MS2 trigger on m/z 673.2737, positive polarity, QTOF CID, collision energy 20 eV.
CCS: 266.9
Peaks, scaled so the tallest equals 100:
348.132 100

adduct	[2M+Na]+
neutral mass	325.1426
formula	C18H19N3O3
fragments	348.132 C18H19N3NaO3+
